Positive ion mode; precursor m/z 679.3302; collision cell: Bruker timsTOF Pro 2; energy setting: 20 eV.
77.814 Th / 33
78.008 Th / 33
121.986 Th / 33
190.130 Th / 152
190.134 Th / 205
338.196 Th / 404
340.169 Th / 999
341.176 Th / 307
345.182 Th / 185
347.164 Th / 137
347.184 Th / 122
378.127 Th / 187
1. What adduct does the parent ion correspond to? [2M+H]+
2. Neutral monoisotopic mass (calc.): 339.1617
3. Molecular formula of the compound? C16H25N3O3S
4. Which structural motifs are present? amide, sulfone, pyridine
5. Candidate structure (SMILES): CC(C)Nc1ccc(C(=O)NC2CCCCC2S(C)(=O)=O)cn1
6. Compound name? N-[(1R,2R)-2-methanesulfonylcyclohexyl]-6-[(propan-2-yl)amino]pyridine-3-carboxamide
